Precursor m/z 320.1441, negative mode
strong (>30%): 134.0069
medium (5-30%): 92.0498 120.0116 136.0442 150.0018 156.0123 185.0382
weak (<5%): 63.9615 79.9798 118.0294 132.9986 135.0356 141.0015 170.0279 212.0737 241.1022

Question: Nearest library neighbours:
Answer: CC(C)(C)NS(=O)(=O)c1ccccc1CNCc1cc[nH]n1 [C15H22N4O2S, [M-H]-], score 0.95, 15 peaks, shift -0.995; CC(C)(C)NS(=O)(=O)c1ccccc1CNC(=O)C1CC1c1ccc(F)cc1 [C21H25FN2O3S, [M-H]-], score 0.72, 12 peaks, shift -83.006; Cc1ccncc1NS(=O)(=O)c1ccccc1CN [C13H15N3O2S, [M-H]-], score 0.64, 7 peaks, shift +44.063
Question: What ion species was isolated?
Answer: [M-H]-
Question: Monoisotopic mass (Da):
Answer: 321.1511
Question: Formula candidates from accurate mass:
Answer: C14H17F2N7 (+0.1 ppm), C16H23N3O2S (+0.9 ppm), C14H25FNO4P (+2.7 ppm), C11H18F3N7O (-3.5 ppm), C15H28ClNO2S (-4.8 ppm); 33 CHNOPSFCl formulas within 10 ppm
Question: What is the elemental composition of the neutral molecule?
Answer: C16H23N3O2S
Question: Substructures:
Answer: secondary amine, sulfonamide, benzene ring
Question: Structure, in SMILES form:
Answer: CC(C)(C)NS(=O)(=O)c1ccccc1CNCc1ccc[nH]1
Question: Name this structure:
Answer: N-tert-butyl-2-({[(1H-pyrrol-2-yl)methyl]amino}methyl)benzene-1-sulfonamide
Question: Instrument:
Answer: Bruker timsTOF Pro 2
Question: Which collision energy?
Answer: 60 eV
Question: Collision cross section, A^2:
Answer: 180.9
